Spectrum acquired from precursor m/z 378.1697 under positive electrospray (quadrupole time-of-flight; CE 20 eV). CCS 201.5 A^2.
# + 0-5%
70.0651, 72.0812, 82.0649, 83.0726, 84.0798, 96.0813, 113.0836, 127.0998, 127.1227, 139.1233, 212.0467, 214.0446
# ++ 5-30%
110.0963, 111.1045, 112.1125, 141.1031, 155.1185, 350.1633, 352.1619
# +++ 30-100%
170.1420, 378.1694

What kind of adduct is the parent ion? [M+H]+
Formula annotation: C18H24ClN5O2
Structure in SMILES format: CCN1CCC(NC(=O)Cn2cc(-c3ccc(Cl)c(OC)c3)nn2)CC1
